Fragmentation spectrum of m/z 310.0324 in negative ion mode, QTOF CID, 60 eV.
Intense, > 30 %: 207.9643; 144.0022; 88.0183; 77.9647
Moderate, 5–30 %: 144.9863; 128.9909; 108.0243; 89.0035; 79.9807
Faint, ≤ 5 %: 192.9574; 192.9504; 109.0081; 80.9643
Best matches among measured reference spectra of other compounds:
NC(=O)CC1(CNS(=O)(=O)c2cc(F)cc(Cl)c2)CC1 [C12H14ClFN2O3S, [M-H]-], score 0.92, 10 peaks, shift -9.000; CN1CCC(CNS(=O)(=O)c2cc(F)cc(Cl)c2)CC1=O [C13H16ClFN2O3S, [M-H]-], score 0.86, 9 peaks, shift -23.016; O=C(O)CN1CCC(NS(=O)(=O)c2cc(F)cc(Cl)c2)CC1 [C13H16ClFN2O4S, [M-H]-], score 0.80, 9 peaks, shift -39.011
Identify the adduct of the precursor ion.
[M-H]-
MolecularFormula:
C11H15ClFNO4S
Annotate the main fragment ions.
207.9643 C6H4ClFNO2S-, 128.9909 C6H3ClF-, 77.9647 NO2S-
How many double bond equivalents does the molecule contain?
4
Moieties:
alcohol, sulfonamide, benzene ring, aryl fluoride, aryl chloride
In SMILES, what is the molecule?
CC(CO)(CO)CNS(=O)(=O)c1cc(F)cc(Cl)c1
